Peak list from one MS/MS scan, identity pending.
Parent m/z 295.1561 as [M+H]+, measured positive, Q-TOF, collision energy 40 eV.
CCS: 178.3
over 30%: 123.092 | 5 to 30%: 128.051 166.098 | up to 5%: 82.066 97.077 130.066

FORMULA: C17H18N4O
SMILES: Cc1c(C(C)NC(=O)c2ccc3ccccc3n2)cnn1C
